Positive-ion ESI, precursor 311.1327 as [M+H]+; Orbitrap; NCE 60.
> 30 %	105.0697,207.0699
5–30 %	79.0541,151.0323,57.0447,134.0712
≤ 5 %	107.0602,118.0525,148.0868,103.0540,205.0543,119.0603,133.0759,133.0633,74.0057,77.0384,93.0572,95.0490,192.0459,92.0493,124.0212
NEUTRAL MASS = 310.1252
PRECURSOR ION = C17H19N4S+
FRAGMENTS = 207.0699 C9H11N4S+; 205.0543 C9H9N4S+; 105.0697 C8H9+; 103.0540 C8H7+; 79.0541 C6H7+
FORMULA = C17H18N4S
RDBE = 11
GROUPS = aniline nitrogen, thioether, benzene ring
SMILES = c1(-c2nnc(SCc3ccc(C)cc3)n2C)ccc(N)cc1
